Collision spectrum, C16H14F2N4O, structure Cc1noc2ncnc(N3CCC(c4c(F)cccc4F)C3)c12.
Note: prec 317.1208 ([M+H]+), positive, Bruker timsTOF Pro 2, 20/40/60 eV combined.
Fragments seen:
93.045:8 107.025:7 109.040:4 127.036:20 136.051:4 151.043:3 163.062:9 164.053:3 167.067:3 177.078:3 182.078:12 231.073:5 247.105:4 259.069:3 286.079:10 317.122:100
